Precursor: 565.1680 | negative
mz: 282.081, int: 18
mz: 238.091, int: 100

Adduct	[2M-H]-
Formula	C13H17NO4S
Smiles	C=CCC(C)NS(=O)(=O)c1cccc(CC(=O)O)c1
Instrument	Bruker timsTOF Pro 2
Collision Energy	20 eV
Ccs	220.5
